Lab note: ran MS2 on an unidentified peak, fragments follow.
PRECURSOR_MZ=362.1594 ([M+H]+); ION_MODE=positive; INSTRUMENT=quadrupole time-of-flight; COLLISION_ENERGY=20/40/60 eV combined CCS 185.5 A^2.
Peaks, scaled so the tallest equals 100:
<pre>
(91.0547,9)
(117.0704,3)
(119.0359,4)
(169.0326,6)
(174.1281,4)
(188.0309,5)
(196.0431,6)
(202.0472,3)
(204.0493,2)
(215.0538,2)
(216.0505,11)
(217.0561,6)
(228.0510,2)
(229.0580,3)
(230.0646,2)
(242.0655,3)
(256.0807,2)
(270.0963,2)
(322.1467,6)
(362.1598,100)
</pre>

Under [M+H]+, neutral M equals 362.1594 - 1.0073 = 361.1521 Da.
10 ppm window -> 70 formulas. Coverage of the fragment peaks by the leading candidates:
C13H24FN7S2 +0.7 ppm, 93%
C18H18F3N5 +1.9 ppm, 93%
C20H24FNO2S +2.6 ppm, 93%
C16H24FNO7 -4.3 ppm, 85%
C15H25ClFN5S +5.0 ppm, 83%
Tie-break: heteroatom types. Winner C18H18F3N5 (+1.9 ppm, RDBE 11); runner-up C13H24FN7S2 needs more element kinds.
Explained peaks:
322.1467 C18H17FN5+, loss of F2H2
216.0505 C7H5F3N5+, loss of C11H14
196.0431 C7H4F2N5+, loss of C11H15F
174.1281 C12H16N+, loss of C6H3F3N4
169.0326 C6H3F2N4+, loss of C12H16FN
119.0359 C5H3N4+, loss of C13H16F3N
91.0547 C7H7+, loss of C11H12F3N5; benzyl/tropylium
Interpreted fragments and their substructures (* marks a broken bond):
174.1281 *N1CCC(Cc2ccccc2)CC1
119.0359 *c1nc(*)c2nc[nH]c2n1
91.0547 *Cc1ccccc1
The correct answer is 6-(4-benzylpiperidin-1-yl)-2-(trifluoromethyl)-9H-purine, C18H18F3N5, SMILES FC(F)(F)c1nc(N2CCC(Cc3ccccc3)CC2)c2nc[nH]c2n1.
